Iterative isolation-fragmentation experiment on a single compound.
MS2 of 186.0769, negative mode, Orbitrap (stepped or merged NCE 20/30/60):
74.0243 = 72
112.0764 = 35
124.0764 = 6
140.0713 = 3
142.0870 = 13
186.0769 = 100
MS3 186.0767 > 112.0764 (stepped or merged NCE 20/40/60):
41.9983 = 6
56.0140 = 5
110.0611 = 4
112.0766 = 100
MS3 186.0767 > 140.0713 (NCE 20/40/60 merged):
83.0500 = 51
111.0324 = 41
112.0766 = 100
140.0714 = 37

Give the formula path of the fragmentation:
C8H12NO4- -(C2H2O3)-> C6H10NO-
C8H12NO4- -(CH2O2)-> C7H10NO2-
adduct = [M-H]-
formula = C8H13NO4
smiles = O=C(O)CNC(=O)C1CCOCC1
